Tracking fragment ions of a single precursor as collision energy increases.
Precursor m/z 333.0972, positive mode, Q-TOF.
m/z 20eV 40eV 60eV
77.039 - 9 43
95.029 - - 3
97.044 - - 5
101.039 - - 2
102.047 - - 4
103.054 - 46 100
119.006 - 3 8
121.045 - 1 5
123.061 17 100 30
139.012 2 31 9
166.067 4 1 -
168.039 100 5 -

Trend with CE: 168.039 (C4H5F3N3O+) dominant early, 103.054 (C8H7+) dominant late.
- Ion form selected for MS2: [M+H]+
- Major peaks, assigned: 168.039 C4H5F3N3O+, 139.012 C3H2F3N2O+, 103.054 C8H7+, 77.039 C6H5+
- Molecular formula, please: C13H12F4N4O2
- Resolved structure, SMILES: O=C(NCCc1ccc(F)cc1)NCc1nc(C(F)(F)F)no1
